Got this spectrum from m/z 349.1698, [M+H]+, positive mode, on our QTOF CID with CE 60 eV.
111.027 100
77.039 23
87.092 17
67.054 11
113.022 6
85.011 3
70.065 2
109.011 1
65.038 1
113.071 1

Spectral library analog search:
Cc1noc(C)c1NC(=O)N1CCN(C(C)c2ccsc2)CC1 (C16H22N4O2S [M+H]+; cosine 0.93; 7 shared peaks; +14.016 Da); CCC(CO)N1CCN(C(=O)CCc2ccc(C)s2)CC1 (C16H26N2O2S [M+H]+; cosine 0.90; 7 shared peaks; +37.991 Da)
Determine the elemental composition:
C17H24N4O2S
Fragmentation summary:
111.027 C6H7S+; 87.092 C4H11N2+; 67.054 C5H7+
Structural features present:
tertiary amine, urea, piperazine, thiophene
Resolved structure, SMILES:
C(C)c1noc(C)c1NC(=O)N1CCN(C(C)c2ccsc2)CC1
